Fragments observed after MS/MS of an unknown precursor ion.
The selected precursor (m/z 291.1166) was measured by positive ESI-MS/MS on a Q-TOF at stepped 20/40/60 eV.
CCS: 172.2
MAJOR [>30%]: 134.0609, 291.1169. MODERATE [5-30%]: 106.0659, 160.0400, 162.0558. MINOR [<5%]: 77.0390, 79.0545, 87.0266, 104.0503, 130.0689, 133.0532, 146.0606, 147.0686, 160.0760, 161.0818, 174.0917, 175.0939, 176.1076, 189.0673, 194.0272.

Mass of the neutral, [M+H]+ basis: 291.1166 - 1.0073 = 290.1093 Da
formula_candidates=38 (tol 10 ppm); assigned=C15H18N2O2S; error=+1.5 ppm; rdbe=8
MS2 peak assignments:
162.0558 C9H8NO2+, loss of C6H11NS
160.0400 C9H6NO2+, loss of C6H13NS
134.0609 C8H8NO+, loss of C7H11NOS
133.0532 C8H7NO+, loss of C7H12NOS
106.0659 C7H8N+, loss of C8H11NO2S
104.0503 C7H6N+, loss of C8H13NO2S
79.0545 C6H7+, loss of C9H12N2O2S
Suggested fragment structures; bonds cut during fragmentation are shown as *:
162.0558 *C(=O)c1cc2nc(C)ccc2o1
160.0400 *C(=O)c1cc2nc(C)ccc2o1
134.0609 *c1cc2nc(C)ccc2o1
133.0532 *c1cc2nc(C)ccc2o1
This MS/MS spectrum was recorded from Cc1ccc2oc(C(=O)N3CCSC(C)(C)C3)cc2n1, which has the formula C15H18N2O2S.
